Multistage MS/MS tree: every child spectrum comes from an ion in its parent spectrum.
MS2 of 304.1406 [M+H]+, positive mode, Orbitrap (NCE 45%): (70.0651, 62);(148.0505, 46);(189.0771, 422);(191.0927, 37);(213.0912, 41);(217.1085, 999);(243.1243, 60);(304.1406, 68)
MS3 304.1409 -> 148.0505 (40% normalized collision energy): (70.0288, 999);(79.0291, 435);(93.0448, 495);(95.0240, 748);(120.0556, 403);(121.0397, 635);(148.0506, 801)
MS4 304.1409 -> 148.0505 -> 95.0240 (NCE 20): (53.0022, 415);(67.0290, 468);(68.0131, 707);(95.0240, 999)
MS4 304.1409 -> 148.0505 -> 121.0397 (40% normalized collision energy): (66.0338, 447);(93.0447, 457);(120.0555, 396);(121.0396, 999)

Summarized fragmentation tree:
C14H18N5O3+ -(C7H12N2O2)-> C7H6N3O+ -(C3H3N)-> C4H3N2O+
C14H18N5O3+ -(C7H12N2O2)-> C7H6N3O+ -(CHN)-> C6H5N2O+
Question: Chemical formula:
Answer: C14H17N5O3
Question: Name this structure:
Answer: pipemidic acid
Question: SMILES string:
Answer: CCn1cc(C(=O)O)c(=O)c2cnc(N3CCNCC3)nc21
